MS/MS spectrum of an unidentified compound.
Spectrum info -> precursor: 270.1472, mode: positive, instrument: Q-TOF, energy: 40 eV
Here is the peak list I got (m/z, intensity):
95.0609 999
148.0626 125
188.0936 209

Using [M+H]+, the arithmetic 270.1472 - 1.0073 gives 269.1399 Da for M.
Candidate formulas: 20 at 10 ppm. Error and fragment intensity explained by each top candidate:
C13H15N7 +3.8 ppm, 100%
C10H19N7S -8.7 ppm, 84%
C12H19N3O4 +8.8 ppm, 100%
Candidate C13H15N7 preferred (+3.8 ppm, RDBE 10); candidates such as C12H19N3O4 achieve the same coverage only with more heteroatom kinds.
Annotated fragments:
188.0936 C9H10N5+, loss of C4H6N2
148.0626 C6H6N5+, loss of C7H10N2
95.0609 C5H7N2+, loss of C8H9N5
Cleavage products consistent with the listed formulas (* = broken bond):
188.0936 *CNc1ncnc2c1ncn2C1CC1
148.0626 *CNc1ncnc2c1ncn2*
95.0609 *Cc1cnn(C)c1
Result: 9-cyclopropyl-N-[(1-methyl-1H-pyrazol-4-yl)methyl]-9H-purin-6-amine | C13H15N7 | c1c(CNc2ncnc3c2ncn3C2CC2)cnn1C
